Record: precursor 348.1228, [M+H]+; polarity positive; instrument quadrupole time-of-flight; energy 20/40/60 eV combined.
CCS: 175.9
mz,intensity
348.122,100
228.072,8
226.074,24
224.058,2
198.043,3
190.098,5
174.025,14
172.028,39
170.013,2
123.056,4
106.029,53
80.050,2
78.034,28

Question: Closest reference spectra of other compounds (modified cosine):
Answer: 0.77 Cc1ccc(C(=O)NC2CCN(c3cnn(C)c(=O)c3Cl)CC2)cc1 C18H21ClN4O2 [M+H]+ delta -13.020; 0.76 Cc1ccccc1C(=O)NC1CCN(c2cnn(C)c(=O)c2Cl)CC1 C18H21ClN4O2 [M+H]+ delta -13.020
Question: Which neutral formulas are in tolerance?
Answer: C16H18ClN5O2 (+1.8 ppm), C15H26NO2PS2 (+3.6 ppm), C19H22FNS2 (-6.5 ppm), C12H22N5O3PS (-7.4 ppm); 77 CHNOPSFCl formulas within 10 ppm
Question: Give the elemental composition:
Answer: C16H18ClN5O2
Question: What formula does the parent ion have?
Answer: C16H19ClN5O2+
Question: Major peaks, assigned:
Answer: 226.074 C10H13ClN3O+; 190.098 C10H12N3O+; 172.028 C6H7ClN3O+; 106.029 C6H4NO+; 78.034 C5H4N+
Question: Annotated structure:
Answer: Cn1ncc(N2CCC(NC(=O)c3cccnc3)CC2)c(Cl)c1=O
